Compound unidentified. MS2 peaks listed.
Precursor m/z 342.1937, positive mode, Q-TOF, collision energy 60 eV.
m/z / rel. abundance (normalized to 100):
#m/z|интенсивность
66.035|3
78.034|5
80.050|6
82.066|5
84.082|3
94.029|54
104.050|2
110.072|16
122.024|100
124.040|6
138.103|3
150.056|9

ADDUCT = [M+H]+
FORMULA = C18H23N5O2
SMILES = CCOc1ncccc1C(=O)N1CCC(N(C)c2cccnn2)CC1
